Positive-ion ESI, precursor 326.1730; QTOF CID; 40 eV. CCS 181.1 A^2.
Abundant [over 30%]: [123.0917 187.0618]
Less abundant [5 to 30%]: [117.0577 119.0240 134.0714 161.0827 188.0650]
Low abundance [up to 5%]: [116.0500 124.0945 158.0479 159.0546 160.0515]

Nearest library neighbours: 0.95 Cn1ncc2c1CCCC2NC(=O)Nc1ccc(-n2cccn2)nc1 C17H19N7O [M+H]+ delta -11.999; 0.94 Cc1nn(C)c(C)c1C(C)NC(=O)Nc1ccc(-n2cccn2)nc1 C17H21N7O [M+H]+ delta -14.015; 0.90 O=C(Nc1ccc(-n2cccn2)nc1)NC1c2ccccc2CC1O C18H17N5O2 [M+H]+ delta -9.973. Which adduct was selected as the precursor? [M+H]+. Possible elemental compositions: C16H19N7O (+1.9 ppm), C21H21F2N (+4.7 ppm), C17H24FNO4 (-9.9 ppm); 33 CHNOPSFCl formulas within 10 ppm. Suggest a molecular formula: C16H19N7O. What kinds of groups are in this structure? urea; pyridine; pyrazole. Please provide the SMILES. c1(C)c(C(C)NC(=O)Nc2ccc(-n3cccn3)nc2)cnn1C.
